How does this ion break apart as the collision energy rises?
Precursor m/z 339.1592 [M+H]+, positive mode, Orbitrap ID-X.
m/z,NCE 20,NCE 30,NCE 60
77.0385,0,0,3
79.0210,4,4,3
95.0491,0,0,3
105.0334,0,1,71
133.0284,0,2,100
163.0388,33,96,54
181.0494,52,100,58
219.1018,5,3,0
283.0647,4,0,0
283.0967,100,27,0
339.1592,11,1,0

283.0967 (C17H15O4+) rules the low-energy spectrum, and 133.0284 (C8H5O2+) rules the high-energy one.
Major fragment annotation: 283.0967 C17H15O4+, 163.0388 C9H7O3+, 133.0284 C8H5O2+, 105.0334 C7H5O+
State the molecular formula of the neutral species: C21H22O4
What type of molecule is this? Linear 1,3-diarylpropanoids
Proposed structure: COc1ccc(C(=O)C=Cc2ccc(O)cc2)c(O)c1CC=C(C)C
Compound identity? 4-Hydroxyderricin
